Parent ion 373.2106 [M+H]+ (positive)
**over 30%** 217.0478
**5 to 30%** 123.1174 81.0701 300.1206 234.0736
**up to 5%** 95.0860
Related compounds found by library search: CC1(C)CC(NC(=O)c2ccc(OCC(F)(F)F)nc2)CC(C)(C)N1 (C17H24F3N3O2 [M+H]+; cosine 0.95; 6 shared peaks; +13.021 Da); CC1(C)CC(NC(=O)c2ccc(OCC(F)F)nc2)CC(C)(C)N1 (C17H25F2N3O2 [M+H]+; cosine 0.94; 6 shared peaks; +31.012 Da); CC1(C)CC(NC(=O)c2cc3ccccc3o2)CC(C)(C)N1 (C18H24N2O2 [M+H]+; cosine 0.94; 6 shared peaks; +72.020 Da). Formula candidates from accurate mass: C19H27F3N2O2 (+2.3 ppm), C22H26F2N2O (+5.4 ppm), C17H35F2O2PS (-8.1 ppm); 57 CHNOPSFCl formulas within 10 ppm. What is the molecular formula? C19H27F3N2O2. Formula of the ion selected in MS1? C19H28F3N2O2+. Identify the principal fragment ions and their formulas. 300.1206 C15H17F3NO2+; 234.0736 C10H11F3NO2+; 217.0478 C10H8F3O2+; 123.1174 C9H15+; 81.0701 C6H9+. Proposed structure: CC1(C)CC(NC(=O)c2ccc(COCC(F)(F)F)cc2)CC(C)(C)N1. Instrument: Bruker timsTOF Pro 2. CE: 40 eV. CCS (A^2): 194.8.
